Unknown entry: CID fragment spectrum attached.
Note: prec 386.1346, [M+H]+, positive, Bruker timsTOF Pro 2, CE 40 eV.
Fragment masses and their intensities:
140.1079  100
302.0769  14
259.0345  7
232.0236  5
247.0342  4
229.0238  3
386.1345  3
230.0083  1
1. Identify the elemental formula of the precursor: C20H21FN3O2S+
2. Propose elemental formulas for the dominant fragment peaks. 302.0769 C15H13FN3OS+, 259.0345 C13H8FN2OS+, 247.0342 C12H8FN2OS+, 229.0238 C12H6FN2S+, 140.1079 C8H14NO+
3. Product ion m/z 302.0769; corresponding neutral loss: C5H8O
4. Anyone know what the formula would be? C20H20FN3O2S
5. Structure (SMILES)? O=c1[nH]c(CN2CCOC3CCCC32)nc2cc(-c3ccc(F)cc3)sc12
